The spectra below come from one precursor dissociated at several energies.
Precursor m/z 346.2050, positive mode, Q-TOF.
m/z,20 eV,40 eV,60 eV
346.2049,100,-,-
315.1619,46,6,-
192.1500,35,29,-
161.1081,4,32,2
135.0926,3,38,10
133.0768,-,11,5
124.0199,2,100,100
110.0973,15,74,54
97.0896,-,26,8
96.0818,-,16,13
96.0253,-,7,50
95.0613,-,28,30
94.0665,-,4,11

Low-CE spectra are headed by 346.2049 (C18H25FN5O+); high-CE spectra are headed by 124.0199 (C6H3FNO+).
Adduct	[M+H]+
Fragments	315.1619 C17H20FN4O+; 192.1500 C11H18N3+; 124.0199 C6H3FNO+; 110.0973 C7H12N+; 97.0896 C6H11N+; 96.0818 C6H10N+; 96.0253 C5H3FN+
Formula	C18H24FN5O
Smiles	c1cc(C2C(CN(C)C(=O)c3ccncc3F)CCCN2C)n(C)n1
